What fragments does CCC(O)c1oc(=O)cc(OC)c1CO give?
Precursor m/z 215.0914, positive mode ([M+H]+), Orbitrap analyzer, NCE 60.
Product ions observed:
mz_values = np.array([43.0178, 53.0384, 57.0333, 65.0384, 67.0540, 68.9968, 77.0383, 79.0540, 81.0332, 83.0488, 91.0540, 95.0489, 97.0280, 111.0437, 123.0439])
intensity_values = np.array([0.11, 0.24, 0.29, 0.18, 0.17, 1.00, 0.12, 0.17, 0.14, 0.29, 0.35, 0.35, 0.12, 0.12, 0.14])
label = ["C2H3O+", "", "C3H5O+", "", "", "", "", "", "C5H5O+", "C5H7O+", "", "C6H7O+", "C5H5O2+", "C6H7O2+", "C7H7O2+"]
